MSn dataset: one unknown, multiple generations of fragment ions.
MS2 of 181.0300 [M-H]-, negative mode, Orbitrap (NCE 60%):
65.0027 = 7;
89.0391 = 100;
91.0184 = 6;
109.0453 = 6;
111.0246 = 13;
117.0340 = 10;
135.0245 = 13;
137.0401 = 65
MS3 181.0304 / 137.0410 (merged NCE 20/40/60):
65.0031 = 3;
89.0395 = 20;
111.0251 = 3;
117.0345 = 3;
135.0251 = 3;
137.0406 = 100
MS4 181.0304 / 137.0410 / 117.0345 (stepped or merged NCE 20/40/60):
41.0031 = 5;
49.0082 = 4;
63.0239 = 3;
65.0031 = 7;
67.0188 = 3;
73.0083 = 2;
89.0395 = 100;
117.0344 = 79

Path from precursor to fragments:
C9H6FO3-, minus CO2 gives C8H6FO-, minus FH gives C8H5O-
1. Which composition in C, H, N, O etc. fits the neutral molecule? C9H7FO3
2. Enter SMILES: O=C(O)C1Cc2cccc(F)c2O1
